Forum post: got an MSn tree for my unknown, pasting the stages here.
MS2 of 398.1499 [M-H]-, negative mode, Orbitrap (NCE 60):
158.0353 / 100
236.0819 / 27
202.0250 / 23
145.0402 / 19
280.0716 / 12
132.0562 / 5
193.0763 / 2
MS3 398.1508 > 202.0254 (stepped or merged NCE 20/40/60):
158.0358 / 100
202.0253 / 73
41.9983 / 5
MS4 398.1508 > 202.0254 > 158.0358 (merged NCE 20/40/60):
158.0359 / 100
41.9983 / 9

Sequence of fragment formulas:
C24H20N3O3- -(C15H16)-> C9H4N3O3- -(CO2)-> C8H4N3O-
Q: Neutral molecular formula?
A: C24H21N3O3
Q: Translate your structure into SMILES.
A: O=C(O)c1ccc2c(c1)nc(NC(=O)c1ccccc1)n2CCCc1ccccc1
